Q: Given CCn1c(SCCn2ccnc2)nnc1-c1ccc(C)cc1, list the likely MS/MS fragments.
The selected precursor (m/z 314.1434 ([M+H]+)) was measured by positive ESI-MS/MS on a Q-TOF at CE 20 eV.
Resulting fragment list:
over 30%:
246.107 [C13H16N3S+]
5 to 30%:
95.061 [C5H7N2+], 127.033 [C5H7N2S+], 188.119 [C11H14N3+], 314.144 [C16H20N5S+]
up to 5%:
218.076 [C11H12N3S+]
CCS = 179.5
